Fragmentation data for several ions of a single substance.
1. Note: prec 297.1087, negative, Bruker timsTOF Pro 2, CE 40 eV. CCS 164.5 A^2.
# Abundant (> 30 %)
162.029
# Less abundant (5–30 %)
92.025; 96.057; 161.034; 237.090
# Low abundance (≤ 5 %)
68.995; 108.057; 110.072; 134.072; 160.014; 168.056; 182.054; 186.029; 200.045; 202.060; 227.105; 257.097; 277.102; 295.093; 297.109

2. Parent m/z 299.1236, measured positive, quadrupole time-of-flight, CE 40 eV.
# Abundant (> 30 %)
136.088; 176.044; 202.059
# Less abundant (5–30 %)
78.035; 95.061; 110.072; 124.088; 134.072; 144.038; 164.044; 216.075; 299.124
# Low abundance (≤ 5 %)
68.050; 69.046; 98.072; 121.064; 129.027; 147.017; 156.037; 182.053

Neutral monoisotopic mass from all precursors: 298.1160 from 297.1087 as [M-H]-; 298.1163 from 299.1236 as [M+H]+.
Formula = C12H13F3N6
Fragments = from the [M-H]- precursor, 237.090 C12H9N6-; 162.029 C5H3F3N3-; 161.034 C6H4F3N2-; 96.057 C4H6N3-; 92.025 C4H2N3-
Smiles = Cc1nnc2n1CC(Nc1nccc(C(F)(F)F)n1)CC2
Name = N-{3-methyl-5H,6H,7H,8H-[1,2,4]triazolo[4,3-a]pyridin-6-yl}-4-(trifluoromethyl)pyrimidin-2-amine
